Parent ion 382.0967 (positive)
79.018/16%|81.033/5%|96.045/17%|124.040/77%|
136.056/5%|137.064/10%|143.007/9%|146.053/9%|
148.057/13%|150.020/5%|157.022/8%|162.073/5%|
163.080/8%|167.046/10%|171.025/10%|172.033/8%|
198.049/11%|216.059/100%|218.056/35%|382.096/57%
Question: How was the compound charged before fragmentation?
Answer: [M+H]+
Question: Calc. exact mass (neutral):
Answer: 381.0892
Question: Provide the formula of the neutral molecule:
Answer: C17H17ClFN3O4
Question: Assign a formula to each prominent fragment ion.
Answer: 216.059 C10H12ClFNO+, 198.049 C10H10ClFN+, 167.046 C7H7N2O3+, 148.057 C9H7FN+, 137.064 C8H8FN+, 124.040 C6H6NO2+, 96.045 C5H6NO+, 79.018 C5H3O+
Question: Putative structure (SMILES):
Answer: NC(=O)c1ccc(CNC(=O)N2CCOC(c3ccc(F)c(Cl)c3)C2)o1
Question: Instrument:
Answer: Bruker timsTOF Pro 2
Question: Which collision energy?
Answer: 20/40/60 eV combined
Question: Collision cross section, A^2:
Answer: 179.4
